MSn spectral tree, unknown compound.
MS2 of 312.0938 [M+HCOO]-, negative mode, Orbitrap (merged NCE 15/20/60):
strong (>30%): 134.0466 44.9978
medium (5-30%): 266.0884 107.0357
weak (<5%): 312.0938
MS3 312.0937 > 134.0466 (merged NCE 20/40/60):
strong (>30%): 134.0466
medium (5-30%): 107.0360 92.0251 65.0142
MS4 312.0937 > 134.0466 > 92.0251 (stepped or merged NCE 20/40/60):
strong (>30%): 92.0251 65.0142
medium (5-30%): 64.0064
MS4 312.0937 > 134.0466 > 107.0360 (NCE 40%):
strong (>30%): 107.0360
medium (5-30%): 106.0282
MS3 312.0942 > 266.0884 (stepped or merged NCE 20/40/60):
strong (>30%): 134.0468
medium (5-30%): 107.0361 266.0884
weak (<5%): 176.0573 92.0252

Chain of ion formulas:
C11H14N5O6- -(C6H10O6)-> C5H4N5- -(CH2N2)-> C4H2N3-
C11H14N5O6- -(C6H10O6)-> C5H4N5- -(CHN)-> C4H3N4-
C11H14N5O6- -(CH2O2)-> C10H12N5O4-
What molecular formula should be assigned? C10H13N5O4. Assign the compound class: Nucleosides, nucleotides, and analogues / Purine nucleosides. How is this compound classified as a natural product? Carbohydrates / Nucleosides. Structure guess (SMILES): Nc1ncnc2c1ncn2C1OC(CO)C(O)C1O. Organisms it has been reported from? Crocus sativus, Ophiocordyceps sinensis, Panax ginseng and 57 more.
